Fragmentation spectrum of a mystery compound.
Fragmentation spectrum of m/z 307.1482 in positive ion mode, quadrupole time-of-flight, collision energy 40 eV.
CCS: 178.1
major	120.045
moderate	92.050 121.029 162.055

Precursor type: [M+H]+
Give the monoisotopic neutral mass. 306.1402
The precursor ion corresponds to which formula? C16H23N2O2S+
Q: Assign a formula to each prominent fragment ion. 162.055 C9H8NO2+; 120.045 C7H6NO+; 92.050 C6H6N+
Note: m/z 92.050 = C6H6N+
The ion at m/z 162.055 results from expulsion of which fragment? C7H15NS
Top-ranked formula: C16H22N2O2S
How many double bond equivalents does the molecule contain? 7
Substructures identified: amide; thioether; benzene ring
Connectivity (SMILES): CCSC1CCCC1NC(=O)c1ccc(NC(C)=O)cc1
Assigned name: 4-acetamido-N-[2-(ethylsulfanyl)cyclopentyl]benzamide
